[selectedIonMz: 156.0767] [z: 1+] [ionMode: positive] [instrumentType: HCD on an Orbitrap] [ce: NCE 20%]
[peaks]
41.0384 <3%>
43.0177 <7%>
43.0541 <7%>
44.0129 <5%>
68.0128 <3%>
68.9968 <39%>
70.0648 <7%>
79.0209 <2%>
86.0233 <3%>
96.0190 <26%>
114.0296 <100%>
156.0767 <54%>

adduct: [M+H]+
formula: C6H9N3O2
smiles: CC(C)n1cc(C(=O)O)nn1
